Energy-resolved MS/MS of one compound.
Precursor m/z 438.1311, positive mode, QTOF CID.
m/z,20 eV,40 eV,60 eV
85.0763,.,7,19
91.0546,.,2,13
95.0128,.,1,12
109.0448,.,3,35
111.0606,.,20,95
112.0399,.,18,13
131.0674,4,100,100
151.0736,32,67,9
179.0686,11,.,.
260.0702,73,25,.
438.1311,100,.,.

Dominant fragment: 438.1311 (C17H23F3N3O5S+) at low energy, 131.0674 (C7H9F2+) at high energy.
1. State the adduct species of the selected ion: [M+H]+
2. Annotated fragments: 260.0702 C9H14N3O4S+, 179.0686 C8H10F3O+, 151.0736 C7H10F3+, 131.0674 C7H9F2+, 111.0606 C7H8F+, 109.0448 C7H6F+, 95.0128 C5H3O2+, 91.0546 C7H7+
3. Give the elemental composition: C17H22F3N3O5S
4. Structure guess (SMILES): NC(=O)c1ccc(S(=O)(=O)N2CCN(C(=O)C3CCCC(C(F)(F)F)C3)CC2)o1
